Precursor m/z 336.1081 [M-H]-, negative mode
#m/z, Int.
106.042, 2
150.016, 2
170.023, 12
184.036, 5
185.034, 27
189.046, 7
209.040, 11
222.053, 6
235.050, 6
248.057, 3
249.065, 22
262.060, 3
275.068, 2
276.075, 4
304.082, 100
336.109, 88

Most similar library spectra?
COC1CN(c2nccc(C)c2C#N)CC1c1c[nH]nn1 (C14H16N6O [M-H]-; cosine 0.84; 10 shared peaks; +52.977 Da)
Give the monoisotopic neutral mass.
337.1150
Neutral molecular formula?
C15H14F3N5O
Structure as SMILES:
COC1CN(c2ccc(C#N)c(C(F)(F)F)c2)CC1c1c[nH]nn1
What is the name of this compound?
4-[(3S,4S)-3-methoxy-4-(1H-1,2,3-triazol-4-yl)pyrrolidin-1-yl]-2-(trifluoromethyl)benzonitrile
MS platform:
Bruker timsTOF Pro 2
CE:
stepped 20/40/60 eV
CCS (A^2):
179.8
